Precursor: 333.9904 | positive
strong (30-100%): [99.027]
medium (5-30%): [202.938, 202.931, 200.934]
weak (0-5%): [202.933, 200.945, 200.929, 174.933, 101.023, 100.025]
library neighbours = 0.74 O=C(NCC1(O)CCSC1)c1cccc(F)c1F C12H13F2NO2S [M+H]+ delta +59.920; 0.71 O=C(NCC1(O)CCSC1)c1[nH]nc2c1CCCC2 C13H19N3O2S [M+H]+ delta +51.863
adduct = [M+H]+
formula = C12H13BrFNO2S
fragments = 200.934 C7H3BrFO+
smiles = O=C(NCC1(O)CCSC1)c1cc(Br)ccc1F
instrument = Bruker timsTOF Pro 2
collision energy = 40 eV
ccs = 163.3
